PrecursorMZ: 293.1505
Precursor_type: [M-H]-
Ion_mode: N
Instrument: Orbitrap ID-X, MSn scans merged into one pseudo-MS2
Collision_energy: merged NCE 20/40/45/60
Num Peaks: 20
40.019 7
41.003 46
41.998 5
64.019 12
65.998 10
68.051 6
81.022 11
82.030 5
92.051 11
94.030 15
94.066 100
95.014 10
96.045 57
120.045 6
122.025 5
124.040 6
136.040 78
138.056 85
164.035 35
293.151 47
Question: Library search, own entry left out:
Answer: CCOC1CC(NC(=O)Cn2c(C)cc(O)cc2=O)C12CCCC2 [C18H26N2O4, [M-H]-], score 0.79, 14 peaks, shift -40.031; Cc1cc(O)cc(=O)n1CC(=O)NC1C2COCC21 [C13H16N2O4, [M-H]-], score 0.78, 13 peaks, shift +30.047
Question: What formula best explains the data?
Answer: C15H22N2O4
Question: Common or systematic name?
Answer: N-(4-ethyloxan-4-yl)-2-(4-hydroxy-6-methyl-2-oxo-1,2-dihydropyridin-1-yl)acetamide
Question: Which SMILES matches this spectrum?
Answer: c1(=O)cc(O)cc(C)n1CC(=O)NC1(CC)CCOCC1
